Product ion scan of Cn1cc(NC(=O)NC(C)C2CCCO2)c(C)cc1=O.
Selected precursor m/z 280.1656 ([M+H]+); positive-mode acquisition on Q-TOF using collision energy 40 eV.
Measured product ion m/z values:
mz=139.087 int=7 [C7H11N2O+]
mz=150.043 int=2 [C7H6N2O2+]
mz=165.067 int=100 [C8H9N2O2+]
